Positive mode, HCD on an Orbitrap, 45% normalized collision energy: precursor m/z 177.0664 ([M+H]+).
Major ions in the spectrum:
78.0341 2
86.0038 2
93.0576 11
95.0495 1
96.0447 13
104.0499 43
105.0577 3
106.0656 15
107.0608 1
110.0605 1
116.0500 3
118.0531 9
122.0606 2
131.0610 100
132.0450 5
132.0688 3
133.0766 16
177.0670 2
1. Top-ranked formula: C9H8N2O2
2. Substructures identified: carboxylic acid; pyridine; pyrazole
3. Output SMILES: O=C(O)Cc1cnn2ccccc12
